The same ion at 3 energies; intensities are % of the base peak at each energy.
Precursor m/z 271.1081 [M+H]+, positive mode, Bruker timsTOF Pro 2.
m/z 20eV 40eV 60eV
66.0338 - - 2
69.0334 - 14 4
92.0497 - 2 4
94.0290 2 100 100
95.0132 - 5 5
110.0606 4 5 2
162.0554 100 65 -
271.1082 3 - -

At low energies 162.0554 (C9H8NO2+) dominates the spectrum; 94.0290 (C5H4NO+) does so at high energies.
Fragments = 162.0554 C9H8NO2+; 94.0290 C5H4NO+; 69.0334 C4H5O+
Formula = C15H14N2O3
Smiles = Cc1ccn(Cc2nc(-c3ccco3)oc2C)c(=O)c1
Name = 1-{[2-(furan-2-yl)-5-methyl-1,3-oxazol-4-yl]methyl}-4-methyl-1,2-dihydropyridin-2-one
